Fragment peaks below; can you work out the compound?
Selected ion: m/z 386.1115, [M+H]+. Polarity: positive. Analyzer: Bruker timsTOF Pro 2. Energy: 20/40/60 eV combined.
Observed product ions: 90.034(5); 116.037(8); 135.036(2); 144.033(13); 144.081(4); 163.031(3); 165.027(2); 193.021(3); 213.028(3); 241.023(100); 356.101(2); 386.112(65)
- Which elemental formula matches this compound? C20H14F3N3O2
- Proposed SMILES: O=C(c1ccc(-c2noc(C(F)(F)F)n2)cc1)N1CC2(CC2)c2ccccc21
- Compound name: 1'-{4-[5-(trifluoromethyl)-1,2,4-oxadiazol-3-yl]benzoyl}-1',2'-dihydrospiro[cyclopropane-1,3'-indole]
